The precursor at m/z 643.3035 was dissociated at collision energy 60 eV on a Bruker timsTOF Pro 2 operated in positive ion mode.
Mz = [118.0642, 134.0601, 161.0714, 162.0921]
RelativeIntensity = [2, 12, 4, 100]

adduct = [2M+H]+
formula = C19H19N3O2
fragments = 162.0921 C10H12NO+; 161.0714 C9H9N2O+; 134.0601 C8H8NO+
rdbe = 12
smiles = C1CCC(NC(=O)c2ccc3[nH]ccc3c2)C(c2ccncc2)O1
